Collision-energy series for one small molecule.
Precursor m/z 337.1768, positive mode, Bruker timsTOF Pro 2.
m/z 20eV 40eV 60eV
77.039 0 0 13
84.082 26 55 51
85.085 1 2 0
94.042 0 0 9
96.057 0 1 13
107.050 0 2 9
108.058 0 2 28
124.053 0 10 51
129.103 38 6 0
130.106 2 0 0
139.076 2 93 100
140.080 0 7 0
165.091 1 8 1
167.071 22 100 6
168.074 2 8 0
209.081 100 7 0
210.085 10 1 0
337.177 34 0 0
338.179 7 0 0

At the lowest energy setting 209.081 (C11H13O4+) is the base peak; at the highest, 139.076 (C8H11O2+) is.
Adduct	[M+H]+
Fragments	209.081 C11H13O4+; 167.071 C9H11O3+; 139.076 C8H11O2+; 129.103 C6H13N2O+; 124.053 C7H8O2+; 108.058 C7H8O+; 96.057 C6H8O+; 84.082 C5H10N+
Formula	C17H24N2O5
Smiles	COc1ccc(C(CC(=O)O)NC(=O)CN2CCCC2)cc1OC
